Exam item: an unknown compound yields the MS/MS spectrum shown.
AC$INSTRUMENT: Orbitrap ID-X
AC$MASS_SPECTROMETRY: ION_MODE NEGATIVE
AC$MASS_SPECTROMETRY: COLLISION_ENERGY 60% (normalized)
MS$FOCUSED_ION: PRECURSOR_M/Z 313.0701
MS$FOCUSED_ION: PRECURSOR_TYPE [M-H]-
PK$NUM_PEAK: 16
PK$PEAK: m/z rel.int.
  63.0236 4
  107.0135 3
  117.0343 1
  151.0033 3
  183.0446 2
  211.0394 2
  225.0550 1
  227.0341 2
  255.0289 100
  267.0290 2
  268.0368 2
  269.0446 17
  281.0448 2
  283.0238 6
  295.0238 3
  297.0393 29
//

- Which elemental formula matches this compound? C17H14O6
- What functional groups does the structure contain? phenol; methoxy; benzene ring
- Proposed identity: 4'-METHYLCHRYSOERIOL
- Proposed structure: O=c1cc(-c2ccc(OC)c(OC)c2)oc2cc(O)cc(O)c12
